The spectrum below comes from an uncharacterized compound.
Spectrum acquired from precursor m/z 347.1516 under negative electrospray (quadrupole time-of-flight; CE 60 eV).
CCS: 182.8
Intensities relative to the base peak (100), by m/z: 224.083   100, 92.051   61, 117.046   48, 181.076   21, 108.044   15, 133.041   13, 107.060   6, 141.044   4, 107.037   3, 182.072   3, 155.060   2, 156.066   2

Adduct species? [M-H]-
Monoisotopic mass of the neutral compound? 348.1586
Precursor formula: C20H19N4O2-
Assign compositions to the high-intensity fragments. 224.083 C13H10N3O-; 181.076 C12H9N2-; 117.046 C7H5N2-; 108.044 C6H6NO-; 92.051 C6H6N-
What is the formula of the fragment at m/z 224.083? C13H10N3O-
Proposed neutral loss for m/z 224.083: C7H9NO
Which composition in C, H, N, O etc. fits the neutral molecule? C20H20N4O2
RDB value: 13
Which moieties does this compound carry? amide, aniline nitrogen, benzene ring, pyridine
Structural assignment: Cc1ccc(C(=O)Nc2ccccc2NCCc2ccccn2)c(=O)[nH]1
